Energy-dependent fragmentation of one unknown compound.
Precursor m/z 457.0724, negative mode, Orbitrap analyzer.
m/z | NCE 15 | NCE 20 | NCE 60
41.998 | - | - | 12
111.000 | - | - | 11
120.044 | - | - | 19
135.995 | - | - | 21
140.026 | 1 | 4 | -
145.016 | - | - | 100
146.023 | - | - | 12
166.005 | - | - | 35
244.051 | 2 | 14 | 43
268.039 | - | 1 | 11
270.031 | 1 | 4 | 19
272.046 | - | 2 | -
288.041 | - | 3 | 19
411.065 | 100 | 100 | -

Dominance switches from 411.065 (C22H17Cl2N2O2-) to 145.016 (C8H3NO2-) across the collision energy range.
Question: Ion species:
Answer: [M+HCOO]-
Question: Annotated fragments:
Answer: 411.065 C22H17Cl2N2O2-; 166.005 C8H5ClNO-; 146.023 C8H4NO2-; 145.016 C8H3NO2-; 120.044 C7H6NO-; 111.000 C6H4Cl-; 41.998 CNO-
Question: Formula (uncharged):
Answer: C22H18Cl2N2O2
Question: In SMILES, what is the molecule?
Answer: O=C(NCc1ccc(Cl)cc1)c1ccccc1C(=O)NCc1ccc(Cl)cc1
